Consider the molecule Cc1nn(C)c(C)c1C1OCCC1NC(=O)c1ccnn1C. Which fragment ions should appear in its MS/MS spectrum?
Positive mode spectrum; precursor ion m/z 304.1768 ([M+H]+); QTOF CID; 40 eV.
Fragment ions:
(83.0606,3) C4H7N2+, (95.0607,2) C5H7N2+, (109.0400,100) C5H5N2O+, (111.0920,19) C6H11N2+, (112.0395,3) C5H6NO2+, (123.0921,7) C7H11N2+, (176.0819,2) C9H10N3O+, (194.0927,3) C9H12N3O2+
Collision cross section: 172.7
